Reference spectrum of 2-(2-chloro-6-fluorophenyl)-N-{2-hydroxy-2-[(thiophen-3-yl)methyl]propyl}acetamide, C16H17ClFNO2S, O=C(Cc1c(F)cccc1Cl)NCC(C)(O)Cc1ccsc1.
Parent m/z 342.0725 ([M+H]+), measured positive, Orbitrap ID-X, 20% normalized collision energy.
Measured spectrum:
324.0616 289
200.0271 78
154.0682 30
137.0417 999
